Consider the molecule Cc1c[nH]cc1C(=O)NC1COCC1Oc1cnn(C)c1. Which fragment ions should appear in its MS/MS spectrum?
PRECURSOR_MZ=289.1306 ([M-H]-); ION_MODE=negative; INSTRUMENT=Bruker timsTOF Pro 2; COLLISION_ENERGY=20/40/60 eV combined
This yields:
289.1311: 77, 191.0824: 14, 161.0719: 2, 105.0452: 5, 97.0418: 7, 80.0514: 100
Collision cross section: 164.7
